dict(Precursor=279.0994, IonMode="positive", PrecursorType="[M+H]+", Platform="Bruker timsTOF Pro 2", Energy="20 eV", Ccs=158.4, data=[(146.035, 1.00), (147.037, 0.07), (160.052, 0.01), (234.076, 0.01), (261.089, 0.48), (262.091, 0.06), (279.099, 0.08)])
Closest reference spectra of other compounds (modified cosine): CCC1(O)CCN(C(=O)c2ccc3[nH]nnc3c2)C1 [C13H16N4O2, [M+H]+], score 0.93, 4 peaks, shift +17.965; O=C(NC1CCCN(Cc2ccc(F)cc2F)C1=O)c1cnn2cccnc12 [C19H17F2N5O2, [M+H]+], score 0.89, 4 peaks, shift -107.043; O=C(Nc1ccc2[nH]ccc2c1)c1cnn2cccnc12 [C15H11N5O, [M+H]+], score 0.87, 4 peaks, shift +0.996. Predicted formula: C14H10N6O. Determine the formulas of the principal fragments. 261.089 C14H9N6+, 146.035 C7H4N3O+. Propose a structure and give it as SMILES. O=C(Nc1cccc2cn[nH]c12)c1cnn2cccnc12.
